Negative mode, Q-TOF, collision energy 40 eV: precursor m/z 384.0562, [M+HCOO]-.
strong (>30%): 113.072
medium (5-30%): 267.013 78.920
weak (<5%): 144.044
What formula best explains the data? C14H18BrN3O2. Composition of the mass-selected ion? C15H19BrN3O4-. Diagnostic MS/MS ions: 78.920 = bromide. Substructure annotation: lactam, urea, benzene ring, aryl bromide. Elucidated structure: CC(NC(=O)N1CCNC(=O)CC1)c1ccccc1Br.
